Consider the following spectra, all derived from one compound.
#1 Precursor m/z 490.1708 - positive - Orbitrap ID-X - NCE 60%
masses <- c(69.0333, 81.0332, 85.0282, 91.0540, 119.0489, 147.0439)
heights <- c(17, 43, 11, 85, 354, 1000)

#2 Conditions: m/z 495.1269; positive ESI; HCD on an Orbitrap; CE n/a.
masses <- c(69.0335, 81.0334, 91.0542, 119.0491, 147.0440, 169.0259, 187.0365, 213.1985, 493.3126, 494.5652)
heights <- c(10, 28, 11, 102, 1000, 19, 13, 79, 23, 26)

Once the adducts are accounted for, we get 472.1370 from 490.1708 as [M+NH4]+, 472.1377 from 495.1269 as [M+Na]+.
1. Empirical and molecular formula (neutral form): C24H24O10
2. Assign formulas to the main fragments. from the [M+NH4]+ precursor, 147.0439 C9H7O2+, 119.0489 C8H7O+, 91.0540 C7H7+, 81.0332 C5H5O+
3. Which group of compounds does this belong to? Lipids and lipid-like molecules > Fatty Acyls > Fatty acyl glycosides
4. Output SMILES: c1ccccc1C=C(OC1OC(COC(=O)C=Cc2ccc(O)cc2)C(O)C(O)C1O)C(=O)O
